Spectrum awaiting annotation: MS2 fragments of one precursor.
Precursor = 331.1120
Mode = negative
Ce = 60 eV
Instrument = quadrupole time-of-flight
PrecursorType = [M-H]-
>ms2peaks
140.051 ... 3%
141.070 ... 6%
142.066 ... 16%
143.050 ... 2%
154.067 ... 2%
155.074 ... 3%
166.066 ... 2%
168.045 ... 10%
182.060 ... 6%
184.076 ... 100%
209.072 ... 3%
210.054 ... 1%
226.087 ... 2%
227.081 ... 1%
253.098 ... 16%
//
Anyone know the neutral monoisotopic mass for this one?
332.1195
Q: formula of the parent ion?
C17H19N2O3S-
Base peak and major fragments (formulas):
253.098 C15H13N2O2-; 184.076 C12H10NO-; 182.060 C12H8NO-; 168.045 C11H6NO-; 142.066 C10H8N-
Propose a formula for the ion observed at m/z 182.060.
C12H8NO-
Name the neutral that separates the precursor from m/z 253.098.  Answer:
C2H6OS
What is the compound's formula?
C17H20N2O3S
DBE:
9
Detected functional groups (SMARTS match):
amide, benzene ring, pyridine
Proper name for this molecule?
N-(1-methanesulfinylpropan-2-yl)-6-methyl-2-oxo-5-phenyl-1,2-dihydropyridine-3-carboxamide
Enter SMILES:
Cc1[nH]c(=O)c(C(=O)NC(C)C[S+](C)[O-])cc1-c1ccccc1
